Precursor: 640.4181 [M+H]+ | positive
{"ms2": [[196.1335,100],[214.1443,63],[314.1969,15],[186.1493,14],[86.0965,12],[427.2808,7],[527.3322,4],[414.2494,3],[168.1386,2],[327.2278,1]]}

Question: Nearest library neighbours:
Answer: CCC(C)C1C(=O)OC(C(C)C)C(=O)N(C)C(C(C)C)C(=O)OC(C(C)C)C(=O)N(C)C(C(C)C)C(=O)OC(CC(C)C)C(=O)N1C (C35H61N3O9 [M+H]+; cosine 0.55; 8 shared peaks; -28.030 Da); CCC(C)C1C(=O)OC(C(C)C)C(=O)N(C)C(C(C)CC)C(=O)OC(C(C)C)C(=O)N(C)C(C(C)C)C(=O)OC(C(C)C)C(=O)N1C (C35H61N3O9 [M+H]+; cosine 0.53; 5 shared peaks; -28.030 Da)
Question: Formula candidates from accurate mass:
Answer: C32H55F2N7O2S (+0.3 ppm), C40H51F2N5 (-0.7 ppm), C29H53F4N7O4 (+2.0 ppm), C33H57N3O9 (+2.1 ppm), C28H58ClN7O7 (+3.4 ppm); 110 CHNOPSFCl formulas within 5 ppm
Question: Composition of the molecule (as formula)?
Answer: C33H57N3O9
Question: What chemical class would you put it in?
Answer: Organic acids and derivatives > Peptidomimetics > Depsipeptides
Question: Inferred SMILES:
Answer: CC(C)C1OC(=O)C(C(C)C)N(C)C(=O)C(C(C)C)OC(=O)C(C(C)C)N(C)C(=O)C(C(C)C)OC(=O)C(C(C)C)N(C)C1=O
Question: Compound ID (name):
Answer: Enniatin B
Question: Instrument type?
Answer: Orbitrap ID-X
Question: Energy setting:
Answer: NCE 30
